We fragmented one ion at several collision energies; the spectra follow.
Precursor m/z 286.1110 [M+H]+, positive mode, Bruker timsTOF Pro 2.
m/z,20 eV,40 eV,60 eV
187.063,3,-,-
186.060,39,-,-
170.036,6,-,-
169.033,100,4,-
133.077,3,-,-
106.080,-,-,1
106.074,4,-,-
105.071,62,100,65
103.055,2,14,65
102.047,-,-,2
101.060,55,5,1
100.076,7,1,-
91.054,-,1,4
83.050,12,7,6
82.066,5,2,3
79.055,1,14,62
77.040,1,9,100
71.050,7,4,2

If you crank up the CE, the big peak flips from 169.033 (C8H9O2S+) to 77.040 (C6H5+).
fragments	186.060 C8H12NO2S+; 169.033 C8H9O2S+; 105.071 C8H9+; 103.055 C8H7+; 101.060 C5H9O2+; 83.050 C5H7O+; 77.040 C6H5+
formula	C13H19NO4S
name	N-[3-(hydroxymethyl)oxolan-3-yl]-2,4-dimethylbenzene-1-sulfonamide
smiles	C1OCCC1(CO)NS(=O)(=O)c1ccc(C)cc1C
